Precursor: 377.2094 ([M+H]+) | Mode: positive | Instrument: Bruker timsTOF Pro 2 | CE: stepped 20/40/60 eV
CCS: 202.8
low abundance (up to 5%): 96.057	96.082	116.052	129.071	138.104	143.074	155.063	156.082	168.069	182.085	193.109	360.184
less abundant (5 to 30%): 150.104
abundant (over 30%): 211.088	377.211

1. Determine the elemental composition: C21H24N6O
2. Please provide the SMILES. O=C(NCc1nnc2n1CCCCC2)c1cc(C2CC2)nn1-c1ccccc1
